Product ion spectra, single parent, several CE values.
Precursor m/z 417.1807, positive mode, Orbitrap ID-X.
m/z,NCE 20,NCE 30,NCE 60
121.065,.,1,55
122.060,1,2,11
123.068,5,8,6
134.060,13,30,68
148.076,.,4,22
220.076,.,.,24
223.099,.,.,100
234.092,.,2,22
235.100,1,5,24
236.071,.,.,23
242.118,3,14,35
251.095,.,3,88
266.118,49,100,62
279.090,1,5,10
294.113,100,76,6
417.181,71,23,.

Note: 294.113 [C18H16NO3+] is the top peak at low CE, replaced by 223.099 [C15H13NO+] once the energy is high.
Which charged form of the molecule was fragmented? [M+H]+. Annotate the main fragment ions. 294.113 C18H16NO3+; 266.118 C17H16NO2+; 251.095 C16H13NO2+; 242.118 C15H16NO2+; 236.071 C15H10NO2+; 235.100 C16H13NO+; 234.092 C16H12NO+; 223.099 C15H13NO+. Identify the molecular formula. C25H24N2O4. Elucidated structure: c1cc(OC)cc(C2C=C(Nc3ccc(OC)cc3)C(=O)N2c2ccc(OC)cc2)c1.
